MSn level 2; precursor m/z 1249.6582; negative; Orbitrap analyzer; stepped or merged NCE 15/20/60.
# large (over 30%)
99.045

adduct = [M+HCOO]-
neutral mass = 1204.6605
formula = C60H100O24
precursor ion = C61H101O26-
smiles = CC=C(C)C(=O)OC(C)C1CCC2(O)C3CCC4CC(OC5CC(OC)C(OC6CC(OC)C(OC7CC(OC)C(OC8OC(C)C(OC9OC(CO)C(O)C(O)C9O)C(OC)C8O)C(C)O7)C(C)O6)C(C)O5)CCC4(C)C3C(O)C(O)C12C
